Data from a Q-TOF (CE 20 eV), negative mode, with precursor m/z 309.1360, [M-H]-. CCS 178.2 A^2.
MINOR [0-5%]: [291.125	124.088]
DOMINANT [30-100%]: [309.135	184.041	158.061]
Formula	C17H18N4O2
Fragments	291.125 C17H15N4O-; 184.041 C11H6NO2-; 158.061 C10H8NO-
Neutral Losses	H2O (water) to 291.125
Smiles	CCc1cc(NC(=O)Cc2cc3ccccc3[nH]c2=O)n(C)n1
